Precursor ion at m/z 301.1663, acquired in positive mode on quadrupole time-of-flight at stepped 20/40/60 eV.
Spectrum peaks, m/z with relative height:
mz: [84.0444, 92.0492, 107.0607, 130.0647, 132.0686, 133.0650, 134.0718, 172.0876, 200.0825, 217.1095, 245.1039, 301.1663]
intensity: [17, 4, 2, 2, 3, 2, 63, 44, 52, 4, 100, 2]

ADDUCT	[M+H]+
NEUTRAL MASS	300.1586
PRECURSOR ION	C16H21N4O2+
FRAGMENTS	245.1039 C12H13N4O2+, 200.0825 C11H10N3O+, 172.0876 C10H10N3+, 134.0718 C7H8N3+, 84.0444 C4H6NO+
FORMULA	C16H20N4O2
GROUPS	amide, lactam, benzene ring, imidazole
SMILES	CC(C)(C)n1c(NC(=O)C2CCC(=O)N2)nc2ccccc21
